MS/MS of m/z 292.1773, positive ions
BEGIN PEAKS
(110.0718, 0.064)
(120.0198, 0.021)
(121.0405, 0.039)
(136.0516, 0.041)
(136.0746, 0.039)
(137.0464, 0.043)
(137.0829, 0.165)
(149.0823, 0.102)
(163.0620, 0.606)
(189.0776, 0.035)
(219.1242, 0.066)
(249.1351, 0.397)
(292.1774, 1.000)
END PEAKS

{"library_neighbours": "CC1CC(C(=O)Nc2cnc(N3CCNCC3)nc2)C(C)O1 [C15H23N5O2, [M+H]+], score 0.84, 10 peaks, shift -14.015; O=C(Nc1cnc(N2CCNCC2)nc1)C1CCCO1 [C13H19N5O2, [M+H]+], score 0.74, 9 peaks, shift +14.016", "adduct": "[M+H]+", "candidate_formulas": "C14H21N5O2 (+1.7 ppm), C13H26ClN3O2 (-4.6 ppm), C9H22ClN9 (+4.7 ppm), C9H21F4N5O (+6.2 ppm); 9 CHNOPSFCl formulas within 10 ppm", "formula": "C14H21N5O2", "precursor_ion": "C14H22N5O2+", "fragments": "249.1351 C12H17N4O2+, 163.0620 C7H7N4O+, 137.0829 C6H9N4+", "rdbe": "7", "smiles": "CC1CC(C(=O)Nc2cnc(N3CCNCC3)nc2)CO1", "name": "5-methyl-N-[2-(piperazin-1-yl)pyrimidin-5-yl]oxolane-3-carboxamide", "instrument": "Bruker timsTOF Pro 2", "collision_energy": "stepped 20/40/60 eV", "ccs": "174.2"}
